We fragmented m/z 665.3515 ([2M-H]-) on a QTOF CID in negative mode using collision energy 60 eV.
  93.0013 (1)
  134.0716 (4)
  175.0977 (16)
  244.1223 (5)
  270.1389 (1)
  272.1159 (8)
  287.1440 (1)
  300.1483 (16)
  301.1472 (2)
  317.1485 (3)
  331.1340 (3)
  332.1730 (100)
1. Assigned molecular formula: C16H23N5O3
2. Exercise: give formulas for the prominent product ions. 332.1730 C16H22N5O3-; 300.1483 C15H18N5O2-; 272.1159 C13H14N5O2-; 244.1223 C12H14N5O-; 134.0716 C7H8N3-
3. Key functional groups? amide; methoxy; pyrazole
4. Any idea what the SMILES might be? COC1CCOCC1NC(=O)c1cc(-c2c(C)nn(C)c2C)n[nH]1
